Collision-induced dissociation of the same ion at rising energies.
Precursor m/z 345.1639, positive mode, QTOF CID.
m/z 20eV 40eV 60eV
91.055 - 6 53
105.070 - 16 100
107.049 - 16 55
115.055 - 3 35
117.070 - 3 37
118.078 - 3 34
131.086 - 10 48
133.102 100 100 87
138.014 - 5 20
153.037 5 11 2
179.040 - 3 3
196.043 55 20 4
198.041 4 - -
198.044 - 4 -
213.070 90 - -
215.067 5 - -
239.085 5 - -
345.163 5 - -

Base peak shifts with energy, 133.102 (C10H13+) first, then 105.070 (C8H9+) at the top of the ramp.
Ion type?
[M+H]+
Identify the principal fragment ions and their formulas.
196.043 C9H10NO2S+; 153.037 C8H9OS+; 138.014 C7H6OS+; 133.102 C10H13+; 131.086 C10H11+; 118.078 C9H10+; 117.070 C9H9+; 115.055 C9H7+
Assigned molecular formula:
C19H24N2O2S
Output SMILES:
Cc1cccc(C(C)NC(=O)NCc2ccc(S(C)=O)cc2)c1C
Molecule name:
1-[1-(2,3-dimethylphenyl)ethyl]-3-[(4-methanesulfinylphenyl)methyl]urea
